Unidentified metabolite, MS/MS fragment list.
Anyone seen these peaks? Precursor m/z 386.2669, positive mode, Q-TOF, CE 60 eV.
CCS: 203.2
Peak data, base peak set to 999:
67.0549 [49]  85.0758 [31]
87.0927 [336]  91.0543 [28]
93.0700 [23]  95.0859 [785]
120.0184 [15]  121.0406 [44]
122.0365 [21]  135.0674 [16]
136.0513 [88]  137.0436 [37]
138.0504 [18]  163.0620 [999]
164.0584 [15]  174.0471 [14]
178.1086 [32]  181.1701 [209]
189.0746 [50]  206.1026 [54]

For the [M+H]+ case the neutral comes to 386.2669 - 1.0073 = 385.2596 Da.
We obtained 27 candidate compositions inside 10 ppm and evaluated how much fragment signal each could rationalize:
C20H31N7O +1.6 ppm, 100%
C15H31F4N7 +5.0 ppm, 91%
C19H35N3O5 +5.1 ppm, 94%
The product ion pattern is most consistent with C20H31N7O (mass error +1.6 ppm, RDBE 9).
Fragment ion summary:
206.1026 C9H12N5O+, loss of C11H20N2
181.1701 C11H21N2+, loss of C9H11N5O
163.0620 C7H7N4O+, loss of C13H25N3
121.0406 C6H5N2O+, loss of C14H27N5
95.0859 C7H11+, loss of C13H21N7O
87.0927 C4H11N2+, loss of C16H21N5O
67.0549 C5H7+, loss of C15H25N7O
The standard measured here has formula C20H31N7O and structure C1CC2CC1CC2N1CCN(C(=O)Nc2cnc(N3CCNCC3)nc2)CC1.
Stereo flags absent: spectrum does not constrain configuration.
